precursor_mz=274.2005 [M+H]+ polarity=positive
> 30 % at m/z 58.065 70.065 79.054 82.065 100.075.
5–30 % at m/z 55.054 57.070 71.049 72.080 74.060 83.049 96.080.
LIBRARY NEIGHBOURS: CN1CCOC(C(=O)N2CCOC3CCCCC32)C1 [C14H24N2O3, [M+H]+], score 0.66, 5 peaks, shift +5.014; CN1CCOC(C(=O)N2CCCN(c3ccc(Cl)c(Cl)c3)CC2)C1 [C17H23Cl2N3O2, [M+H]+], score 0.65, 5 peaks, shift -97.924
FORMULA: C14H27NO4
FRAGMENTS: 100.075 C5H10NO+; 79.054 C6H7+; 70.065 C4H8N+
SMILES: CC(C)(C)OC(=O)CC1CC(CCN)OC(C)(C)O1
INSTRUMENT: Orbitrap ID-X
COLLISION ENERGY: NCE 60%
